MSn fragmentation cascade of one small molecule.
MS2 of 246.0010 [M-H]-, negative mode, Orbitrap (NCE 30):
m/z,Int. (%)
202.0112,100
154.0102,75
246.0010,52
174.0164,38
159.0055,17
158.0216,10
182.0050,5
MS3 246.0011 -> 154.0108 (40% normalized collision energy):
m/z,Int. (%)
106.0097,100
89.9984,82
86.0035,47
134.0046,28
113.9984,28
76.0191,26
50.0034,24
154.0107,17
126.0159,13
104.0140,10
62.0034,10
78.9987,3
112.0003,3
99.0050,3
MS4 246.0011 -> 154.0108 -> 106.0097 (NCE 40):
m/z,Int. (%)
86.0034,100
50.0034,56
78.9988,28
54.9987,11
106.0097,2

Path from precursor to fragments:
C9H3F3NO4- -(C2HFO3)-> C7H2F2NO- -(CHFO)-> C6HFN-
- Which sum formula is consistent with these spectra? C9H4F3NO4
- State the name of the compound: 6-oxo-4-(trifluoromethyl)-6H,7H-furo[2,3-b]pyridine-2-carboxylic acid
- Tentative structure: O=C(O)c1cc2c(C(F)(F)F)cc(=O)[nH]c2o1
